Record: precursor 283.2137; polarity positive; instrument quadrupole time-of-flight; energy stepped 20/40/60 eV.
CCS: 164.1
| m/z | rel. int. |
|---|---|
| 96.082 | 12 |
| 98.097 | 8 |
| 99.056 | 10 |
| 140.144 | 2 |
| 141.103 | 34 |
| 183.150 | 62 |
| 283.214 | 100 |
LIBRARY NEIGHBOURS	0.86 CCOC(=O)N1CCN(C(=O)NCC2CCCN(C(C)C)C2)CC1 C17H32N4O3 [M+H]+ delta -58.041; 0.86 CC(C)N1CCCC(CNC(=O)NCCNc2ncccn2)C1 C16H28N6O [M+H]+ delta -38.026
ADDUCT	[M+H]+
CANDIDATE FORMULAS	C11H27FN4O3 (-1.0 ppm), C14H26N4O2 (+3.0 ppm), C9H27ClN8 (+6.0 ppm), C9H24F2N8 (-9.8 ppm)
FORMULA	C14H26N4O2
GROUPS	lactam, tertiary amine, urea, piperidine, piperazine
SMILES	C1CNC(=O)CN1C(=O)NCC1CCCN(C(C)C)C1
NAME	3-oxo-N-{[1-(propan-2-yl)piperidin-3-yl]methyl}piperazine-1-carboxamide
